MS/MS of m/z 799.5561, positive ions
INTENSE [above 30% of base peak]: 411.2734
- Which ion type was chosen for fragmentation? [2M+Na]+
- What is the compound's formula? C22H36N4O2
- Which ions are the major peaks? 411.2734 C22H36N4NaO2+
- Instrument: Bruker timsTOF Pro 2
- CE: 20 eV
- Collision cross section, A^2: 283.4
